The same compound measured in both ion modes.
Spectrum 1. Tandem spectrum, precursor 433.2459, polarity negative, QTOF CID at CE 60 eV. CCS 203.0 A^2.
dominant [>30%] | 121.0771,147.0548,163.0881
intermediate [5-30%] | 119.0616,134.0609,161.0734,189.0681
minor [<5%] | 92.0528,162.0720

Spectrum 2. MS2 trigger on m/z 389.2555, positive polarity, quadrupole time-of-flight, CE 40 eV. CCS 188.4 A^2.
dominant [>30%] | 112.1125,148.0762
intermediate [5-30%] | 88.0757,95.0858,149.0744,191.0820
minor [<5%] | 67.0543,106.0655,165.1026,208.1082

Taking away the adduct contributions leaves 388.2477 from 433.2459 as [M+HCOO]-, 388.2482 from 389.2555 as [M+H]+.
formula	C21H32N4O3
fragments	from the [M+H]+ precursor, 191.0820 C10H11N2O2+, 148.0762 C9H10NO+, 112.1125 C7H14N+, 95.0858 C7H11+, 88.0757 C4H10NO+
smiles	CC(=O)Nc1cccc(CNC(=O)NCC2(N3CCOCC3)CCCCC2)c1
